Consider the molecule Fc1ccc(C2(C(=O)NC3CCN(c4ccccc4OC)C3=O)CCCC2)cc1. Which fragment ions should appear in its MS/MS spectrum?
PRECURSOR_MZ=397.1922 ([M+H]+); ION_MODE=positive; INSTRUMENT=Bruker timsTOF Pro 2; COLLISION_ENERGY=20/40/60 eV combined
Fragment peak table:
109.0453 100 C7H6F+
121.0526 7 C7H7NO+
136.0763 48 C8H10NO+
163.0923 69 C11H12F+
190.0867 3 C11H12NO2+
207.1135 43
217.0977 10 C12H13N2O2+
397.1931 39 C23H26FN2O3+
CCS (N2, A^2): 197.4
